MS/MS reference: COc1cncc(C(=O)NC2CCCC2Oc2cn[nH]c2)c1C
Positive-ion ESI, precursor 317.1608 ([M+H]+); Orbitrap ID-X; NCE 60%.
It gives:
65.0386 / 0.28 <C5H5+>; 92.0495 / 0.89 <C6H6N+>; 107.0366 / 0.76 <C6H5NO+>; 110.0601 / 0.78 <C6H8NO+>; 122.0601 / 0.70 <C7H8NO+>; 140.0707 / 1.00; 150.0551 / 0.73 <C8H8NO2+>; 151.0503 / 0.31 <C7H7N2O2+>
